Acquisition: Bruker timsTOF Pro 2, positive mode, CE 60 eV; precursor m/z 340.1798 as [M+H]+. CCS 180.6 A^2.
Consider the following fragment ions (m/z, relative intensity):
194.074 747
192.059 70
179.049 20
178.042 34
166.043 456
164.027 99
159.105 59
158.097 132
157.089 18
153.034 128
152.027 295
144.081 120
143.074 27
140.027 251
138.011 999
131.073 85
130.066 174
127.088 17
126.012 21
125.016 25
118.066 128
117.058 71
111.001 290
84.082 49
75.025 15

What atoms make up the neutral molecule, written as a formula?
C17H26ClN3O2
Annotation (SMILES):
CC(CO)C(C)NC(=O)NC1CCCN(c2ccccc2Cl)C1
